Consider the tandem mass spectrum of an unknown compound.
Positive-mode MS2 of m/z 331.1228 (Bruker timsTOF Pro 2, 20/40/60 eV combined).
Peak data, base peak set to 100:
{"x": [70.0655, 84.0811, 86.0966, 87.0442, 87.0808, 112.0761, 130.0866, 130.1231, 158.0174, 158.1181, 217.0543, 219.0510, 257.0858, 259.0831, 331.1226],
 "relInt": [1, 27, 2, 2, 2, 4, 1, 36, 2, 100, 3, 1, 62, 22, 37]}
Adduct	[M+H]+
Fragments	257.0858 C12H15ClFN2O+, 158.1181 C8H16NO2+, 130.1231 C7H16NO+, 112.0761 C6H10NO+, 84.0811 C5H10N+
Neutral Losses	C3H6O2 (C3H6O2 (methyl acetate or propionic acid)) to 257.0858
Formula	C15H20ClFN2O3
Rdbe	6
Smiles	CC(C)(C(=O)OCC)N(C)CC(=O)Nc1ccc(F)cc1Cl
